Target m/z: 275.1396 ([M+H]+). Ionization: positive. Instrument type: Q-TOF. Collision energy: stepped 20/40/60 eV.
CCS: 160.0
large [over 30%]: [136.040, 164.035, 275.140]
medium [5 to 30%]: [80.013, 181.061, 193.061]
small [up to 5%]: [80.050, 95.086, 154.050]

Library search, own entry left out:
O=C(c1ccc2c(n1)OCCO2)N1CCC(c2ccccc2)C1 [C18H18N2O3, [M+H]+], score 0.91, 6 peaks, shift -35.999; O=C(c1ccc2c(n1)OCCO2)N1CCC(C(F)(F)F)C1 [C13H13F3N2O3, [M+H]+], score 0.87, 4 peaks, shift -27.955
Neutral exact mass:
274.1317
Deduce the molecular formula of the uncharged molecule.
C15H18N2O3
Peak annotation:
193.061 C9H9N2O3+; 181.061 C8H9N2O3+; 164.035 C8H6NO3+; 136.040 C7H6NO2+; 80.013 C4H2NO+
Tentative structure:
C1CCC2CCN(C(=O)c3ccc4c(n3)OCCO4)C12
